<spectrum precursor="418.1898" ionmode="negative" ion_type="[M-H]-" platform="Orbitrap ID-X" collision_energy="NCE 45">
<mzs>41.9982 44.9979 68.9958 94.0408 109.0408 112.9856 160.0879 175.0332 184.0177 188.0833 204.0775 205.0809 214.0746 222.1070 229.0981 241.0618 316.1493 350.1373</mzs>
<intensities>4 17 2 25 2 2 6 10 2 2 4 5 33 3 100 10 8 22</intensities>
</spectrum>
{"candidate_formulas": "C12H28ClF2N9O3 (-0.2 ppm), C20H34FNO3S2 (+1.6 ppm), C16H33F3N3O2PS (-3.0 ppm), C23H25N5O3 (+3.2 ppm), C15H26F5N5O3 (+3.6 ppm); 54 CHNOPSFCl formulas within 5 ppm", "formula": "C23H25N5O3", "precursor_ion": "C23H24N5O3-", "fragments": "41.9982 CNO-", "smiles": "COc1cc(OC)cc(-c2cccc(NC(=O)C3CCN(c4cnccn4)CC3)n2)c1"}
